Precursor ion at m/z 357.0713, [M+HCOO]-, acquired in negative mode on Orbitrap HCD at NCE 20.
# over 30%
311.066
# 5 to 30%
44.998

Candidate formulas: C17H13FN2OS (-0.5 ppm), C15H15F2O3P (+1.3 ppm), C12H8F4N6 (-5.0 ppm); 36 CHNOPSFCl formulas within 5 ppm
Best-fit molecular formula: C17H13FN2OS
Note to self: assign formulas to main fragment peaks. 311.066 C17H12FN2OS-
Precursor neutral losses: CH2O2 (formic acid from the adduct) to 311.066
Deduced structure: O=C(NCc1ccc(F)cc1)c1ccc(-c2ccsc2)nc1
Name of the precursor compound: N-[(4-FLUOROPHENYL)METHYL]-6-(THIOPHEN-3-YL)PYRIDINE-3-CARBOXAMIDE
